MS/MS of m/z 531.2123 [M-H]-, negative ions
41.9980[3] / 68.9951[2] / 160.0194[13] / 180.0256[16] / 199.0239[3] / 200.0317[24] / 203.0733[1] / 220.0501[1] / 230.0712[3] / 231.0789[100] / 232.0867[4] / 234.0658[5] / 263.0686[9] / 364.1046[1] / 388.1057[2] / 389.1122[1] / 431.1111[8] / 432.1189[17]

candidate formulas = C29H27F3N6O (-0.5 ppm), C24H39ClFN4O2PS (-1.5 ppm), C22H41FO9S2 (+3.7 ppm); 199 CHNOPSFCl formulas within 5 ppm
formula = C29H27F3N6O
precursor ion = C29H26F3N6O-
smiles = Cc1ccc(C(=O)Nc2ccc(CN3CCN(C)CC3)c(C(F)(F)F)c2)cc1C#Cc1cnc2[nH]ncc2c1
instrument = Orbitrap ID-X
collision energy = NCE 60
